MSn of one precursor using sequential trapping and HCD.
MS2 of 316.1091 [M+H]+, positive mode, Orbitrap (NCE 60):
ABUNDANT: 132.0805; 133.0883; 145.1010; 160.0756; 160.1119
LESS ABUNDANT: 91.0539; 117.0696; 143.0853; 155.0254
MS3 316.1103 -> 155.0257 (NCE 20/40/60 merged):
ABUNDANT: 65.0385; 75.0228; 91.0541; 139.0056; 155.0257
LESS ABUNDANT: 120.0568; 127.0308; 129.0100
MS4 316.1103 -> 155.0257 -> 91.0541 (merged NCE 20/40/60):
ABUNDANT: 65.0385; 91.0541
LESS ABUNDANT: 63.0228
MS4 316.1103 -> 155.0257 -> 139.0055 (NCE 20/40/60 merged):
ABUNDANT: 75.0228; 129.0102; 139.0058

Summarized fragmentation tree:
C18H19ClNO2+ -(C10H11NO)-> C8H8ClO+ -(CHClO)-> C7H7+
FORMULA	C18H18ClNO2
SMILES	CC(Oc1ccccc1Cl)C(=O)Nc1ccc2c(c1)CCC2
